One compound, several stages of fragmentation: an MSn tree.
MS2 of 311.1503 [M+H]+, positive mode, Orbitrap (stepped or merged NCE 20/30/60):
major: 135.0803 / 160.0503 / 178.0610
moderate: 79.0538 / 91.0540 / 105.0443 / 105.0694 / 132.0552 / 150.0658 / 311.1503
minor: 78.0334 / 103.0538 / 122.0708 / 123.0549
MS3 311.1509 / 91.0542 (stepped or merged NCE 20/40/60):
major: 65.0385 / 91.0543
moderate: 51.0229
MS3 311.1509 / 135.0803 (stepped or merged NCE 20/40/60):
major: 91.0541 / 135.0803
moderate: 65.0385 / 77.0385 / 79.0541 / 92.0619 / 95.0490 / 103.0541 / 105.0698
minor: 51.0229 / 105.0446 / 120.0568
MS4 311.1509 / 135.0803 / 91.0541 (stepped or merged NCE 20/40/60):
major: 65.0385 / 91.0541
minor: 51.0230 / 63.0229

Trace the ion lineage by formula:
C17H19N4O2+, minus C10H12N4O2 gives C7H7+
C17H19N4O2+, minus C8H8N4O gives C9H11O+, minus C2H4O gives C7H7+
Which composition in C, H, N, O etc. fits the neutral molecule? C17H18N4O2. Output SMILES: COc1cc(C)cc(CNC(=O)c2cnn3ccc(C)nc23)c1.
